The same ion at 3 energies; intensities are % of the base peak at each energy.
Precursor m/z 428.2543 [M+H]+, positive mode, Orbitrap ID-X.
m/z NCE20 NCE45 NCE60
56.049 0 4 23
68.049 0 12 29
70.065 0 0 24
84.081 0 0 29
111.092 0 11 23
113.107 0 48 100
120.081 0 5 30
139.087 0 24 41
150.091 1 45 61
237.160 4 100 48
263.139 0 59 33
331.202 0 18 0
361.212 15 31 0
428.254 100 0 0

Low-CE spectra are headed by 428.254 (C24H34N3O4+); high-CE spectra are headed by 113.107 (C6H13N2+).
Propose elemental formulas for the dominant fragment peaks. 361.212 C20H29N2O4+, 331.202 C19H27N2O3+, 263.139 C14H19N2O3+, 237.160 C13H21N2O2+, 150.091 C9H12NO+, 139.087 C7H11N2O+, 120.081 C8H10N+, 113.107 C6H13N2+. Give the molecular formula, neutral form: C24H33N3O4. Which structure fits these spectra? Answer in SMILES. COc1ccccc1OCCN1CCN(C(=O)CC2(n3cccc3)CCOCC2)CC1. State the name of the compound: EiM08-39186.
